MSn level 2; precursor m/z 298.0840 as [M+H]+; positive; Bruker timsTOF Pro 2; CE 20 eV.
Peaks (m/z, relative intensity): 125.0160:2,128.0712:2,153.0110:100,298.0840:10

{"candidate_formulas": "C14H16ClNO4 (-0.2 ppm), C10H14F3N3O2S (+2.8 ppm), C12H13ClFN5O (-8.6 ppm); 42 CHNOPSFCl formulas within 10 ppm", "formula": "C14H16ClNO4", "fragments": "153.0110 C8H6ClO+", "rdbe": "7", "groups": "carboxylic acid; amide; benzene ring; morpholine; aryl chloride", "name": "2-[4-(3-chloro-2-methylbenzoyl)morpholin-2-yl]acetic acid", "smiles": "Cc1c(Cl)cccc1C(=O)N1CCOC(CC(=O)O)C1"}
